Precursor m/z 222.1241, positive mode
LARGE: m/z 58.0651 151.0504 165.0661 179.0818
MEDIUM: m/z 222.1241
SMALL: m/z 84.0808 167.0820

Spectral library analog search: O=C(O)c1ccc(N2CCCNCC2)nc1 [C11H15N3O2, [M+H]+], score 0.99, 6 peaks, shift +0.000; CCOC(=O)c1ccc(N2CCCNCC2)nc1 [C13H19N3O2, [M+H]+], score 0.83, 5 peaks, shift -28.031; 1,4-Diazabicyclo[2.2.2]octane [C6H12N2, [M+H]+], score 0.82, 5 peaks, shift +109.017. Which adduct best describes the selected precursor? [M+H]+. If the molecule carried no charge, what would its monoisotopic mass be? 221.1164. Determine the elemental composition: C11H15N3O2. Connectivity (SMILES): O=C(O)c1ccnc(N2CCCNCC2)c1. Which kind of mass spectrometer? Orbitrap ID-X. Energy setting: 30% (normalized).
